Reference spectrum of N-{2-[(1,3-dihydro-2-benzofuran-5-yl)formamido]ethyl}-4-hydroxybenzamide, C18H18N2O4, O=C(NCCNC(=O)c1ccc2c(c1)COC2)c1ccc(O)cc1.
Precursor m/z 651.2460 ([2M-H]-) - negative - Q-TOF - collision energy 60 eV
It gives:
85.041 3
93.035 100
119.050 9
132.044 4
136.040 3
162.057 3
205.098 98
231.078 3
325.118 81
Ion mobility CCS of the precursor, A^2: 251.0
